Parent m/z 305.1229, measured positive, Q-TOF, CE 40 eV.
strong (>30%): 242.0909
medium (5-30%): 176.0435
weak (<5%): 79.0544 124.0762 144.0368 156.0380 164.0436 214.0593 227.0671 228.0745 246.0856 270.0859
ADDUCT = [M+H]+
CANDIDATE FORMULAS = C16H23Cl2F (-1.5 ppm), C12H15F3N4O2 (+3.0 ppm), C13H24Cl2F2O (-5.3 ppm), C7H18F2N6O3S (+8.9 ppm); 41 CHNOPSFCl formulas within 10 ppm
FORMULA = C12H15F3N4O2
SMILES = NC(=O)CC1(O)CCCN(c2nccc(C(F)(F)F)n2)C1
NAME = 2-{3-hydroxy-1-[4-(trifluoromethyl)pyrimidin-2-yl]piperidin-3-yl}acetamide
